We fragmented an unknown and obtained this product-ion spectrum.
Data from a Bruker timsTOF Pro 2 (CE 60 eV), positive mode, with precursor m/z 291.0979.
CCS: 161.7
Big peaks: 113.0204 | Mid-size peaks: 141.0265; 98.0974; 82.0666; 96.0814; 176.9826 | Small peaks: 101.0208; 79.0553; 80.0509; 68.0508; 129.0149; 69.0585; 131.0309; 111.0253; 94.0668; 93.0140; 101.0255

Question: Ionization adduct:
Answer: [M+H]+
Question: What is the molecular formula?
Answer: C12H16F2N2O2S
Question: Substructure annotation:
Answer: secondary amine; sulfonamide; benzene ring; pyrrolidine; aryl fluoride
Question: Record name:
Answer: 2,5-difluoro-N-[2-(pyrrolidin-3-yl)ethyl]benzene-1-sulfonamide
Question: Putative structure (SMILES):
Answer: O=S(=O)(NCCC1CCNC1)c1cc(F)ccc1F
